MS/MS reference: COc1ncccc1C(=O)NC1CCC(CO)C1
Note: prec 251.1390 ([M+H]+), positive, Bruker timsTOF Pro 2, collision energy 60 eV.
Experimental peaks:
peak 78.0343 100 = C5H4N+ | peak 136.0399 34 = C7H6NO2+ | peak 108.0450 30 = C6H6NO+ | peak 80.0498 17 = C5H6N+ |
peak 79.0544 15 = C6H7+ | peak 106.0292 10 = C6H4NO+ | peak 81.0708 9 = C6H9+ | peak 77.0393 9 = C6H5+ |
peak 93.0212 8 = C5H3NO+ | peak 103.0296 2 = C6H3N2+
Ion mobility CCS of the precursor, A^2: 155.5
